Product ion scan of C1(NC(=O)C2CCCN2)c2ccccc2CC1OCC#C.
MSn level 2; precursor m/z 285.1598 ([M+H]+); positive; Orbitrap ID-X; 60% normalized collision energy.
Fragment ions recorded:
mass	Intensity (%)
70.0648	100
128.0619	58
153.0698	30
129.0697	13
152.0620	11
115.0540	8
117.0697	6
155.0602	6
141.0697	5
145.0647	4
103.0539	3
143.0855	2
